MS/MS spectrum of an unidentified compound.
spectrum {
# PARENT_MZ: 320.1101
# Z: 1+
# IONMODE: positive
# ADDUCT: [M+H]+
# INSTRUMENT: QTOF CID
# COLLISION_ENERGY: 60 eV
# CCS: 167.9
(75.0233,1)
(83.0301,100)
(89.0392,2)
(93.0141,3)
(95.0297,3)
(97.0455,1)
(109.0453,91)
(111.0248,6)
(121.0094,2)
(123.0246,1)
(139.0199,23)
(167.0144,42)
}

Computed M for [M+H]+: 320.1101 - 1.0073 = 319.1028
Mass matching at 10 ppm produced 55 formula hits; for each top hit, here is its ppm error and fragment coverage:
C14H16F3NO4 -1.0 ppm, 100%
C17H15F2NO3 +2.6 ppm, 100%
C14H20Cl2FN3 +3.1 ppm, 100%
C9H14FN7O5 -3.8 ppm, 100%
C13H14FN7S +4.0 ppm, 100%
Both C17H15F2NO3 and C14H16F3NO4 account for the product ions equally. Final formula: C17H15F2NO3 (+2.6 ppm, RDBE 10).
Taking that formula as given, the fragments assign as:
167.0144 C8H4FO3+, loss of C9H12FN
109.0453 C7H6F+, loss of C10H10FNO3; fluorobenzyl
These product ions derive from O=C(O)c1ccc(C(=O)NCCCc2cccc(F)c2)c(F)c1, molecular formula C17H15F2NO3.
